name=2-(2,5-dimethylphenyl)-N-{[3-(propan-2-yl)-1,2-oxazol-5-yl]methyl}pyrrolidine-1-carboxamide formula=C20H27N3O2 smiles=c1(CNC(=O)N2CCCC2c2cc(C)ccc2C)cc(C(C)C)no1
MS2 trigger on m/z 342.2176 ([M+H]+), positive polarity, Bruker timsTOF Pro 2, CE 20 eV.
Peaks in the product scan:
342.218/1000 C20H28N3O2+
236.140/383 C12H18N3O2+
202.123/182 C13H16NO+
176.144/93 C12H18N+
159.117/170 C12H15+
133.065/809
70.066/758 C4H8N+
